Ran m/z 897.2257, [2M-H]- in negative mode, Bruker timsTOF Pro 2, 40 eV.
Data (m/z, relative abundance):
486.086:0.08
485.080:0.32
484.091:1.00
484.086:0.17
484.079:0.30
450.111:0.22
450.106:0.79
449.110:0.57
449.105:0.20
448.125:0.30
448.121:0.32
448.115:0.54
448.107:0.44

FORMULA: C21H24ClN3O4S
